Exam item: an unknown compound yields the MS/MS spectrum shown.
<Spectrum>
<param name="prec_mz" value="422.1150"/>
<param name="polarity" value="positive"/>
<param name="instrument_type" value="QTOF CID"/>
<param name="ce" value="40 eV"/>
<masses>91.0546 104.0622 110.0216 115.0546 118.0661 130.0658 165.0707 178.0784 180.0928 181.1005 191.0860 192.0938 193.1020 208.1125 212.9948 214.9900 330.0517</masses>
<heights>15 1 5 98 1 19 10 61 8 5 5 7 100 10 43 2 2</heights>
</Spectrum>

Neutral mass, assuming [M+H]+: 422.1150 - 1.0073 = 421.1077 Da.
Mass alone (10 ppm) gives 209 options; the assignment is C20H18F3N3O2S, error +1.3 ppm, RDBE 12.
Proposed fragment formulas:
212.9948 C5H4F3N2O2S+, loss of C15H15N
208.1125 C15H14N+, loss of C5H5F3N2O2S
191.0860 C15H11+, loss of C5H8F3N3O2S
115.0546 C9H7+, loss of C11H12F3N3O2S
91.0546 C7H7+, loss of C13H12F3N3O2S; benzyl/tropylium
Structural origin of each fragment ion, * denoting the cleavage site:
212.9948 *S(=O)(=O)c1cnn(CC(F)(F)F)c1
208.1125 *N1Cc2ccccc2C(c2ccccc2)C1
191.0860 *Cc1ccccc1C(C*)c1ccccc1
Compound: 4-phenyl-2-{[1-(2,2,2-trifluoroethyl)-1H-pyrazol-4-yl]sulfonyl}-1,2,3,4-tetrahydroisoquinoline. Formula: C20H18F3N3O2S. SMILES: O=S(=O)(c1cnn(CC(F)(F)F)c1)N1Cc2ccccc2C(c2ccccc2)C1.
